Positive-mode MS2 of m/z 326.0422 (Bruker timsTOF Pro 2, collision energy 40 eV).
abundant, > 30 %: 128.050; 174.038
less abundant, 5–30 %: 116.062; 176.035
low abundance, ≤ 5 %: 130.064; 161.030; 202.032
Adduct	[M+H]+
Neutral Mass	325.0344
Formula	C16H11N3OS2
Rdbe	13
Groups	thioether; benzene ring; pyridine; thiophene
Smiles	c1cc2ccccc2nc1SCc1nc(-c2cccs2)no1
